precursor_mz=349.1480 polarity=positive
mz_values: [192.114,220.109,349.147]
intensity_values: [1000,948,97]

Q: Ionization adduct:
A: [M+H]+
Q: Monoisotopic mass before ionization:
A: 348.1398
Q: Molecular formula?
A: C17H18F2N4O2
Q: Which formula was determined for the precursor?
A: C17H19F2N4O2+
Q: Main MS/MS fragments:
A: 220.109 C11H14N3O2+
Q: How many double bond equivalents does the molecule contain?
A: 10
Q: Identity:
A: 6-({[(3,5-difluorophenyl)carbamoyl]methyl}(methyl)amino)-N-ethylpyridine-3-carboxamide
Q: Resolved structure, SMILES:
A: c1cc(C(=O)NCC)cnc1N(C)CC(=O)Nc1cc(F)cc(F)c1
Q: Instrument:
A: Bruker timsTOF Pro 2
Q: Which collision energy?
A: 20 eV
Q: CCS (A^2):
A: 190.3
